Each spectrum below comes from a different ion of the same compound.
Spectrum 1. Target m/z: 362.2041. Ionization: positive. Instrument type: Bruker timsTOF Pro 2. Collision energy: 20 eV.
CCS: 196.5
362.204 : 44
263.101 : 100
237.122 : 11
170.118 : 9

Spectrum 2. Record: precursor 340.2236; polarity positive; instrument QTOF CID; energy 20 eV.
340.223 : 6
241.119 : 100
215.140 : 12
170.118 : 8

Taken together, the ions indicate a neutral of 339.2149 from 362.2041 as [M+Na]+; 339.2163 from 340.2236 as [M+H]+.
Molecular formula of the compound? C17H29N3O4. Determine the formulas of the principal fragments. from the [M+H]+ precursor, 241.119 C11H17N2O4+; 215.140 C10H19N2O3+; 170.118 C9H16NO2+. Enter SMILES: CCOC(=O)C1CCCN(CC(=O)NC(=O)NC2CCCCC2)C1.
